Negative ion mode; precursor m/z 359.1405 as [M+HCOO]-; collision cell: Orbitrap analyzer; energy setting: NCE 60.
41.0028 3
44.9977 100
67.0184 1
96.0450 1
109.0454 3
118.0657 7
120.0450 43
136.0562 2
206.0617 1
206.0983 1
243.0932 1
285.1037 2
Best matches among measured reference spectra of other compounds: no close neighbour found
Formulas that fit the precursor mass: C11H27N2O4PS (-2.0 ppm), C18H19FN2O2 (-2.4 ppm), C12H27ClN2O3S (-2.5 ppm), C10H21ClF2N6O (-3.3 ppm), C19H23O2P (-4.0 ppm); 21 CHNOPSFCl formulas within 5 ppm
Give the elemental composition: C18H19FN2O2
Annotated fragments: 120.0450 C7H6NO-; 118.0657 C8H8N-; 109.0454 C7H6F-; 41.0028 C2HO-
DBE: 10
Annotation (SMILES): Cc1ccc(CNC(=O)C2CCOC2c2ccncc2)cc1F
